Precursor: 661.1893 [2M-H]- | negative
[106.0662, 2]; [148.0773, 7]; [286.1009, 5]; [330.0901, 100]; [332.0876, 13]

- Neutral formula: C18H18ClNO3
- Fragment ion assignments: 330.0901 C18H17ClNO3-; 286.1009 C17H17ClNO-; 148.0773 C9H10NO-
- Top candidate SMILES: Cc1ccc(CCC(=O)Nc2cc(C(=O)O)ccc2C)cc1Cl
- Which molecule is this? 3-[3-(3-chloro-4-methylphenyl)propanamido]-4-methylbenzoic acid
- Instrument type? Bruker timsTOF Pro 2
- Energy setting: 40 eV
- Collision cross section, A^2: 251.0
